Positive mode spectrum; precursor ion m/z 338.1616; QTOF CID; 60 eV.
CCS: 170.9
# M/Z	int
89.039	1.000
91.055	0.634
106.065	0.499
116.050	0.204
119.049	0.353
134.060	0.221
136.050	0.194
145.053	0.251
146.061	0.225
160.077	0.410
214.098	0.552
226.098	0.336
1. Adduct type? [M+H]+
2. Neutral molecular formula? C18H19N5O2
3. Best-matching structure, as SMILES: Cc1cc(NC(=O)C2CN(C)C(=O)c3ccccc32)nn1CCC#N
